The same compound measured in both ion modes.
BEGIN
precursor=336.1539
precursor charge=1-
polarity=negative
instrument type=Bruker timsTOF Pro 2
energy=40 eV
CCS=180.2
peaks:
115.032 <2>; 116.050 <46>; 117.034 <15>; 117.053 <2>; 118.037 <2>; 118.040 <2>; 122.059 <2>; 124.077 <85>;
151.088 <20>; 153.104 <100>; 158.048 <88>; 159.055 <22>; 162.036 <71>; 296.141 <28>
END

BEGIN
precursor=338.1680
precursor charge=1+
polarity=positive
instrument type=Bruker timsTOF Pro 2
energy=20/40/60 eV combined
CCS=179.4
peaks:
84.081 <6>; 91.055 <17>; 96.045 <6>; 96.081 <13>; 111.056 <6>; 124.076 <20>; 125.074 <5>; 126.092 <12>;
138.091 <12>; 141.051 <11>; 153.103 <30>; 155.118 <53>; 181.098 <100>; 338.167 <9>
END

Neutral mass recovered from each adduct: 337.1612 from 336.1539 as [M-H]-, 337.1607 from 338.1680 as [M+H]+.
1. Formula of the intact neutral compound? C17H21F2N3O2
2. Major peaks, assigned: from the [M+H]+ precursor, 181.098 C9H13N2O2+, 155.118 C8H15N2O+, 153.103 C8H13N2O+, 124.076 C7H10NO+, 91.055 C7H7+
3. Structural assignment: CN1CC2C(CCCN2C(=O)NC(c2ccccc2)C(F)F)C1=O
